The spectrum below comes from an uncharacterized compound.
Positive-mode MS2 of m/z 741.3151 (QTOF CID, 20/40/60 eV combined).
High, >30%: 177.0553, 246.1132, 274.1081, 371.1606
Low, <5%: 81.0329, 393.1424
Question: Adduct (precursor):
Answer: [2M+H]+
Question: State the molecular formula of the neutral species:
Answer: C20H22N2O5
Question: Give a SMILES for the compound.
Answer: O=C(NCc1ccco1)C1CCCN1C(=O)c1ccc2c(c1)OCCCO2
